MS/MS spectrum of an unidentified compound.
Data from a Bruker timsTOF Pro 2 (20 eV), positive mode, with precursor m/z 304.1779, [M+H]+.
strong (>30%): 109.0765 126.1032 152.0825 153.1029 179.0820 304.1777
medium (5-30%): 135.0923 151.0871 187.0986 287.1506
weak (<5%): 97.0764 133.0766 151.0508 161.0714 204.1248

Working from [M+H]+: M = 304.1779 - 1.0073 = 303.1706 Da.
Within 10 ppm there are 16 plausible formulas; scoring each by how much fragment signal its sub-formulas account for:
C12H22FN5O3 -0.1 ppm, 73%
C13H26N3O3P -1.8 ppm, 73%
C15H21N5O2 +3.6 ppm, 99%
C10H22ClN9 +6.4 ppm, 60%
C12H25N5O2S -7.5 ppm, 73%
Chosen: C15H21N5O2. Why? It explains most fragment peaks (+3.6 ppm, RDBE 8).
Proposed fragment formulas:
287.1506 C15H19N4O2+, loss of ammonia (H3N)
179.0820 C9H11N2O2+, loss of C6H11N3
153.1029 C8H13N2O+, loss of C7H9N3O
152.0825 C7H10N3O+, loss of C8H12N2O
151.0871 C8H11N2O+, loss of C7H11N3O
135.0923 C8H11N2+, loss of C7H11N3O2
126.1032 C6H12N3+, loss of C9H10N2O2
109.0765 C6H9N2+, loss of C9H13N3O2
97.0764 C5H9N2+, loss of C10H13N3O2
Annotation: Cc1cc(CNC(=O)C2CCCOC2c2ccn[nH]2)n(C)n1, C15H21N5O2
